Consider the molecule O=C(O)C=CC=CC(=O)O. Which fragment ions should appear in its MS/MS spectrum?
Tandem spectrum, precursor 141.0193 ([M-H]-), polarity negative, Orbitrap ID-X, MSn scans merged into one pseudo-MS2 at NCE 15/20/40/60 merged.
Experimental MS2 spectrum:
44.9977 | 4 = CHO2-
53.0395 | 2 = C4H5-
69.0342 | 3 = C4H5O-
85.0290 | 8
97.0291 | 100 = C5H5O2-
141.0188 | 13 = C6H5O4-
